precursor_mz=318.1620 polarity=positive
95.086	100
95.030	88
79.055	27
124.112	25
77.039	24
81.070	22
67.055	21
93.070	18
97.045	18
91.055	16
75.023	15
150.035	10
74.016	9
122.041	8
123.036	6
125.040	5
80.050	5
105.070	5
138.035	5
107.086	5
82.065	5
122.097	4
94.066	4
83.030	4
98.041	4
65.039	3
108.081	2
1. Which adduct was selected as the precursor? [M+H]+
2. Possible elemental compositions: C17H20FN3O2 (+2.4 ppm), C9H25ClFN7S (-5.5 ppm), C12H23N5O3S (+8.1 ppm), C14H24FN3O2S (-8.2 ppm); 31 CHNOPSFCl formulas within 10 ppm
3. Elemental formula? C17H20FN3O2
4. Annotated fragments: 124.112 C8H14N+, 97.045 C6H6F+, 95.086 C7H11+, 95.030 C6H4F+, 93.070 C7H9+, 91.055 C7H7+, 81.070 C6H9+, 67.055 C5H7+
5. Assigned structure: Fc1cccc(OCc2noc(C34CCCCC3CNC4)n2)c1
6. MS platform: Bruker timsTOF Pro 2
7. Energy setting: 60 eV
8. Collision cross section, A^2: 170.4
